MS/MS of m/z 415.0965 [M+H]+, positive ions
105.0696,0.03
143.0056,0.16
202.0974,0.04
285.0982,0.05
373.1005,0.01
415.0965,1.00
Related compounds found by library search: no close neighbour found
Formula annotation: C20H16ClFN4O3
Detected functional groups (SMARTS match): benzene ring; aryl fluoride; aryl chloride
Output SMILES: CCOc1ccc(-n2ccn3c(=O)n(Cc4c(F)cccc4Cl)nc3c2=O)cc1
Compound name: 2-[(2-chloro-6-fluorophenyl)methyl]-7-(4-ethoxyphenyl)-2H,3H,7H,8H-[1,2,4]triazolo[4,3-a]pyrazine-3,8-dione
MS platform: Orbitrap ID-X
Energy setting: NCE 20
